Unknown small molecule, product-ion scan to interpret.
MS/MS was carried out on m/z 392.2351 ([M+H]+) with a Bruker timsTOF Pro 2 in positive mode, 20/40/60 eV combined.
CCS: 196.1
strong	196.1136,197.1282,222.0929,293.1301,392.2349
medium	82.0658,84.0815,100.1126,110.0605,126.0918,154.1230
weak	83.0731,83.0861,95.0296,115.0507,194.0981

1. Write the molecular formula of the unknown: C21H30FN3O3
2. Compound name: 2-[(4-fluorophenoxy)methyl]-N-[3-(2-methylpiperidin-1-yl)-3-oxopropyl]pyrrolidine-1-carboxamide
3. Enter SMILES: CC1CCCCN1C(=O)CCNC(=O)N1CCCC1COc1ccc(F)cc1
